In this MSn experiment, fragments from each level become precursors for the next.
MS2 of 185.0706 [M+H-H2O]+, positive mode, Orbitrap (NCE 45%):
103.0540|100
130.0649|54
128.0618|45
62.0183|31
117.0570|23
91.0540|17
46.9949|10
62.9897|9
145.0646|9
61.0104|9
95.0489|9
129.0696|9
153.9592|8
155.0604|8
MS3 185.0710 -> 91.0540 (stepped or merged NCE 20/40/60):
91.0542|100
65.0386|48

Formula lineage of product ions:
C11H9N2O+ -(C4H2N2O)-> C7H7+
Candidate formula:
C11H10N2O2
Give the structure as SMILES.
Cc1ccccc1-c1cc(C(=O)O)[nH]n1
